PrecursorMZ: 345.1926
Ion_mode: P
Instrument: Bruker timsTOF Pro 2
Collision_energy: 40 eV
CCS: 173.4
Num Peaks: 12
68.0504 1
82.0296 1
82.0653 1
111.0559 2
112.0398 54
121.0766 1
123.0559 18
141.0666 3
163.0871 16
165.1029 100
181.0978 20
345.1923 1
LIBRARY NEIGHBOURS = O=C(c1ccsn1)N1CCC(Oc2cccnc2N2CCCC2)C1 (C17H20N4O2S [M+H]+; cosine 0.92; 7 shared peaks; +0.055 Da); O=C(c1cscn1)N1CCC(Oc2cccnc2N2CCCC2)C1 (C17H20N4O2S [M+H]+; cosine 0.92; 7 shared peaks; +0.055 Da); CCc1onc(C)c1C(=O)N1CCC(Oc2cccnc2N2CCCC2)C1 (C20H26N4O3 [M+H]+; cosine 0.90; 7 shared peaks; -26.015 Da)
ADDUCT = [M+H]+
FORMULA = C18H24N4O3
FRAGMENTS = 181.0978 C9H13N2O2+, 165.1029 C9H13N2O+, 163.0871 C9H11N2O+, 141.0666 C6H9N2O2+, 123.0559 C6H7N2O+, 112.0398 C5H6NO2+
SMILES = COc1cc(CN2CCC(Oc3cccnc3N3CCCC3)C2)on1
